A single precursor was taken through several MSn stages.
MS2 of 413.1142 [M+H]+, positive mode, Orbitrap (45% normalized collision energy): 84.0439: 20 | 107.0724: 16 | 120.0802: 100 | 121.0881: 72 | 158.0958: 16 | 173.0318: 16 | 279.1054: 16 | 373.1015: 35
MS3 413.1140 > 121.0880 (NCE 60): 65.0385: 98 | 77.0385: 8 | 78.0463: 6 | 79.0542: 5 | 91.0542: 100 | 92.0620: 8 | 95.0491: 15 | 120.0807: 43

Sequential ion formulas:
C19H20F3N2O3S+ -(C11H9F3NO3S)-> C8H11N+
{"formula": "C19H19F3N2O3S", "smiles": "Cc1ccc(N2CC(CNS(=O)(=O)c3cccc(C(F)(F)F)c3)CC2=O)cc1"}
